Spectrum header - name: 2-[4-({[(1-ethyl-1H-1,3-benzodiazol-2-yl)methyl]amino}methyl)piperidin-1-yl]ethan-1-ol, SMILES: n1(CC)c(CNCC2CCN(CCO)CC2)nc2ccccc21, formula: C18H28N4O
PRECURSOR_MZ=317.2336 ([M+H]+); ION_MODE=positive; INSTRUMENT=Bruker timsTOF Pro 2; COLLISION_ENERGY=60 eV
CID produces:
98.0969: 264 = C6H12N+
119.0609: 999 = C7H7N2+
131.0609: 368 = C8H7N2+
132.0676: 281 = C8H8N2+
140.1080: 328 = C8H14NO+
142.1228: 638 = C8H16NO+
147.0919: 417 = C9H11N2+
159.0919: 493 = C10H11N2+
